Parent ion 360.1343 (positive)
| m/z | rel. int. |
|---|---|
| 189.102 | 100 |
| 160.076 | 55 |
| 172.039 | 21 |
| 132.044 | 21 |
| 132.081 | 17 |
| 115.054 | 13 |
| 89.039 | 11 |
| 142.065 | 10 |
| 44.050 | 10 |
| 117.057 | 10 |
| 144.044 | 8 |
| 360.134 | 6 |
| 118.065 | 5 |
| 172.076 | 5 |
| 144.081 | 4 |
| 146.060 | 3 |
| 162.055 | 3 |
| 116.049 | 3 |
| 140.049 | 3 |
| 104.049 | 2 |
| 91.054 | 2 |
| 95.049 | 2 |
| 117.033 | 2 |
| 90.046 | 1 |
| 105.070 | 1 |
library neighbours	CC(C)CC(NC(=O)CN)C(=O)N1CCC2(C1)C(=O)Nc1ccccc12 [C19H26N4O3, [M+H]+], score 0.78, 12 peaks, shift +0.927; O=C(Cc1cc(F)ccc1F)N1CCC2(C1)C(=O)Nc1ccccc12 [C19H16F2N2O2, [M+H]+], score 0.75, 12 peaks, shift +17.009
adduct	[M+H]+
candidate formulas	C21H17N3O3 (+0.1 ppm), C10H22FN5O6S (-1.3 ppm), C10H19F6N3O4 (-2.7 ppm); 42 CHNOPSFCl formulas within 5 ppm
formula	C21H17N3O3
groups	amide, lactam, benzene ring, pyridine, pyrrolidine
smiles	O=C(c1c[nH]c(=O)c2ccccc12)N1CCC2(C1)C(=O)Nc1ccccc12
instrument	Orbitrap ID-X, MSn scans merged into one pseudo-MS2
collision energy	stepped or merged NCE 15/20/40/60
